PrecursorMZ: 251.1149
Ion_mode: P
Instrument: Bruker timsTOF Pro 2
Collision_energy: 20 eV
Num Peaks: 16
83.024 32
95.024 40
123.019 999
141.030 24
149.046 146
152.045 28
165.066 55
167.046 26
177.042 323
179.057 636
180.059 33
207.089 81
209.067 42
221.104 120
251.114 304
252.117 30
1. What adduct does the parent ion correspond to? [M+H]+
2. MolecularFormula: C11H14N4O3
3. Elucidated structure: CCCn1nc(-c2nc(COC)no2)ccc1=O
